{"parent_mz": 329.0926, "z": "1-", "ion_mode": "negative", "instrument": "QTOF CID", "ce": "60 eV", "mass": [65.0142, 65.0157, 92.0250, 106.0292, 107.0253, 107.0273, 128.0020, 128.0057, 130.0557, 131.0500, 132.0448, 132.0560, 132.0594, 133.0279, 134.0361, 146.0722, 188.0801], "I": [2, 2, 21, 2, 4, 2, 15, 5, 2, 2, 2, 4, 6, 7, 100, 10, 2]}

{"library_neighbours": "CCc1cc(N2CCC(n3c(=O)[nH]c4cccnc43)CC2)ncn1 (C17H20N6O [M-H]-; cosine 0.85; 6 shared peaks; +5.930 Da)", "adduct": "[M-H]-", "formula": "C15H15ClN6O", "smiles": "O=c1[nH]c2cccnc2n1C1CCN(c2ncncc2Cl)CC1"}
